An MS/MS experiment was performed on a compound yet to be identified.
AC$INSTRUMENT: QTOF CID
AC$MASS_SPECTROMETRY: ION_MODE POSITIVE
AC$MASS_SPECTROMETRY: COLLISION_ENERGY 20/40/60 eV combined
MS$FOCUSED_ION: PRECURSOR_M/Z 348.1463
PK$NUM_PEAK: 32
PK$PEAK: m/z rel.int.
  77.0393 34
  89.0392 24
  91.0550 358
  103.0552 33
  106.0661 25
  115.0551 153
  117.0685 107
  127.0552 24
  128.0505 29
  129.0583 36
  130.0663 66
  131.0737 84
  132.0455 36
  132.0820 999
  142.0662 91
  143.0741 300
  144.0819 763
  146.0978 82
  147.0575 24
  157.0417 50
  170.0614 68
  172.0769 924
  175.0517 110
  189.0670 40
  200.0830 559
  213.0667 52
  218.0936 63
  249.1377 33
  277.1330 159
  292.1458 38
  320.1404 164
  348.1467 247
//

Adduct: [M+H]+
Formula: C19H17N5O2
Smiles: c1(C)ccc(-n2nnc(C(=O)Nc3ccc4c(c3)C(=O)NC4)c2C)cc1
